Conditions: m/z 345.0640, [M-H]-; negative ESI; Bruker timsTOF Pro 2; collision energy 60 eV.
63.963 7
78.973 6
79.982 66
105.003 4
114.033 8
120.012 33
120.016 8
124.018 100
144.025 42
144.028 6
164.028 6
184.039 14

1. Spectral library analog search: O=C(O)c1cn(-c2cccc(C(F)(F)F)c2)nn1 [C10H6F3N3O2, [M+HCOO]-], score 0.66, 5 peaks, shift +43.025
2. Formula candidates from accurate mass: C13H13F3N4O2S (+0.4 ppm), C10H17ClF6N2S (+2.2 ppm), C17H13F2N2O2P (+8.7 ppm); 110 CHNOPSFCl formulas within 10 ppm
3. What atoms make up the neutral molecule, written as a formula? C13H13F3N4O2S
4. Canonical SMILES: O=S(=O)(NCc1cn(-c2ccccc2C(F)(F)F)nn1)C1CC1
